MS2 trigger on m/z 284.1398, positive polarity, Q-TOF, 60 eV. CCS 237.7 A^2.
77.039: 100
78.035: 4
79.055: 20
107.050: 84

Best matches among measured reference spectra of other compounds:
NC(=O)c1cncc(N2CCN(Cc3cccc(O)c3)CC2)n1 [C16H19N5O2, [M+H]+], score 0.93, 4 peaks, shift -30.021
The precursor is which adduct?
[M+H]+
Which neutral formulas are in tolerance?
C16H17N3O2 (+1.6 ppm), C11H20F3N3S (-1.7 ppm), C10H23Cl2N5 (-1.9 ppm), C11H17F4N3O (+6.2 ppm), C10H22ClN3O4 (+9.3 ppm); 21 CHNOPSFCl formulas within 10 ppm
Best-fit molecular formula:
C16H17N3O2
Inferred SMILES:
CC(C)Oc1cccc(Cn2nc3ccccn3c2=O)c1
